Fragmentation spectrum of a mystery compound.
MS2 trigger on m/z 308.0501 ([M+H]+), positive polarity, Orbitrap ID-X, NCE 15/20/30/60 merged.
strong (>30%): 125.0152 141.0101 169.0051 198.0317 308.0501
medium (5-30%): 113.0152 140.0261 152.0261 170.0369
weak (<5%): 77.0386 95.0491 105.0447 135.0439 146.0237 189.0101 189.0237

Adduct [M+H]+ -> M = 308.0501 - 1.0073 = 307.0428 Da
Accurate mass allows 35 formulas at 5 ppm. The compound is C15H14ClNO2S (-1.8 ppm, 9 rings plus double bonds).
How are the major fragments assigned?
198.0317 C9H9ClNO2+, loss of C6H6S
169.0051 C8H6ClO2+, loss of C7H9NS
152.0261 C8H7ClN+, loss of C7H8O2S
141.0101 C7H6ClO+, loss of C8H9NOS
140.0261 C7H7ClN+, loss of C8H8O2S
125.0152 C7H6Cl+, loss of C8H9NO2S; chlorobenzyl
113.0152 C6H6Cl+, loss of C9H9NO2S
Here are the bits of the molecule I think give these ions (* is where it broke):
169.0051 *C(C(=O)O)c1ccccc1Cl
125.0152 *C(*)c1ccccc1Cl
113.0152 *c1ccccc1Cl
We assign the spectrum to clopidogrel carboxylic acid, formula C15H14ClNO2S, SMILES C(C(=O)O)(c1ccccc1Cl)N1CCc2sccc2C1.
Stereochemistry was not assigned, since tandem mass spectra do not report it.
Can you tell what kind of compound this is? Organic acids and derivatives > Carboxylic acids and derivatives
